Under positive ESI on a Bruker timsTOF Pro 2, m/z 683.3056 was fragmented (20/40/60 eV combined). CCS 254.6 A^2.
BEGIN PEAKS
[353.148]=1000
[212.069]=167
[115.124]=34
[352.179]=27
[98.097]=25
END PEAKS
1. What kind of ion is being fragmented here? [2M+Na]+
2. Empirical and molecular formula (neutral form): C18H22N2O4
3. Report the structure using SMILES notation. N1(C(=O)C(C)(O)CN2Cc3ccccc3C2=O)CC(O)(C2CC2)C1
4. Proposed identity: 2-[3-(3-cyclopropyl-3-hydroxyazetidin-1-yl)-2-hydroxy-2-methyl-3-oxopropyl]-2,3-dihydro-1H-isoindol-1-one
